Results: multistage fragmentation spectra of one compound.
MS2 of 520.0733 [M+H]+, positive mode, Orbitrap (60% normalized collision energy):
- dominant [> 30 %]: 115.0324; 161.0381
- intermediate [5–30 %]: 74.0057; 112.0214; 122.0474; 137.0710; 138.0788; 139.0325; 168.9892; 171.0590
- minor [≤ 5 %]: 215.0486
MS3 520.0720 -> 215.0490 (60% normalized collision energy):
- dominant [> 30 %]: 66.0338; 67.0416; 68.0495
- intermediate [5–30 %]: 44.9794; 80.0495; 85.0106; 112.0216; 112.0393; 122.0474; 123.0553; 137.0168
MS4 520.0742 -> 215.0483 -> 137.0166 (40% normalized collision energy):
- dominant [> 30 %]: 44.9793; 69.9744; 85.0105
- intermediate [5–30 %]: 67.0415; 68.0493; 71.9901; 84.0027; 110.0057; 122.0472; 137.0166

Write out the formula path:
C16H22N7O7S3+ -(C8H11N5O4S2)-> C8H11N2O3S+ -(C2H6O3)-> C6H5N2S+
FORMULA: C16H21N7O7S3
CLASS: Beta lactams
NAME: Cefminox
SMILES: COC1(NC(=O)CSCC(N)C(=O)O)C(=O)N2C(C(=O)O)=C(CSc3nnnn3C)CSC21
